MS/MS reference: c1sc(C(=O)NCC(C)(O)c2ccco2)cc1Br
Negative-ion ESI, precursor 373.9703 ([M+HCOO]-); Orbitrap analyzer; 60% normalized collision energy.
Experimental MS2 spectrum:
41.9980:68[CNO-] 44.9977:13 70.0292:5[C3H4NO-] 78.9183:42[Br-] 98.0242:8[C4H4NO2-] 160.9058:100[C4H2BrS-]
